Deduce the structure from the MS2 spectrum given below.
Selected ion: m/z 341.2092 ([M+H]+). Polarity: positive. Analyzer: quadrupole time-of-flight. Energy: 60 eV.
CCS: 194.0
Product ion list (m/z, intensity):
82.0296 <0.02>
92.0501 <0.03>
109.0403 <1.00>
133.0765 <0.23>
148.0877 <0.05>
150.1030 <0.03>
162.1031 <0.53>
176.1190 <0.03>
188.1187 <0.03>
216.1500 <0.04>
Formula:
C18H24N6O
Which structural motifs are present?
amide; aniline nitrogen; piperidine; pyrazole; pyrimidine
Annotation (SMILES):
Cc1cc(N2CCC(NC(=O)c3cnn(C)c3)CC2)nc(C2CC2)n1
